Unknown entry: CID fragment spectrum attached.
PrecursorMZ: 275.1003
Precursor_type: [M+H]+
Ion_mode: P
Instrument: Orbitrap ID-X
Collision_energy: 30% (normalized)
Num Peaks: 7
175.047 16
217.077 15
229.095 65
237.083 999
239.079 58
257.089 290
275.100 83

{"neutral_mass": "274.0929", "precursor_ion": "C12H14F3N2O2+", "fragments": "257.089 C12H12F3N2O+; 239.079 C12H10F3N2+; 237.083 C12H11F2N2O+; 229.095 C11H12F3N2+", "neutral_losses": "H2O (water) to 257.089; H4O2 (two waters) to 239.079; CH2O2 (formic acid (or H2O + CO)) to 229.095", "formula": "C12H13F3N2O2", "rdbe": "6", "groups": "carboxylic acid, pyridine, pyrrolidine, trifluoromethyl", "smiles": "CC1CN(c2ncccc2C(F)(F)F)CC1C(=O)O"}
